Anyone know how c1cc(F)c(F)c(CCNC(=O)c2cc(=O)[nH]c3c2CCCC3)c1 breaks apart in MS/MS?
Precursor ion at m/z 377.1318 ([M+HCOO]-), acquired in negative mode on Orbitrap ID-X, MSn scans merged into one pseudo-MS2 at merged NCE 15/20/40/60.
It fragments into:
    331.126,1.00
    148.077,0.80
    120.046,0.30
    127.037,0.28
    44.998,0.25
    291.114,0.12
    191.083,0.11
    41.998,0.10
    311.120,0.04
    146.061,0.03
    107.030,0.02
    120.082,0.02
